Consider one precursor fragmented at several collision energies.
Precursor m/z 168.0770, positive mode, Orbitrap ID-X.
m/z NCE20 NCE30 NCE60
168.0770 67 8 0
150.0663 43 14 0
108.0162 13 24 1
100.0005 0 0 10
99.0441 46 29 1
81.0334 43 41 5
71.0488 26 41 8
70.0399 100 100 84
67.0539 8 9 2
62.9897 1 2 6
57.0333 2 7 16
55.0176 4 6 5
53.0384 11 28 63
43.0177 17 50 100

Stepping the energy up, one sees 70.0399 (C2H4N3+) lose its lead to 43.0177 (C2H3O+).
- Which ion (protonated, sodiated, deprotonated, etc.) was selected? [M+H]+
- Determine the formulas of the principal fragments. 150.0663 C7H8N3O+, 99.0441 C5H7O2+, 81.0334 C5H5O+, 71.0488 C4H7O+, 70.0399 C2H4N3+, 57.0333 C3H5O+, 53.0384 C4H5+, 43.0177 C2H3O+
- Molecular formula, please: C7H9N3O2
- Structure, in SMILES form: O=C(O)C1CC(n2ccnn2)C1
- Library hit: (1R,3r)-3-(1H-1,2,3-triazol-1-yl)cyclobutane-1-carboxylic acid
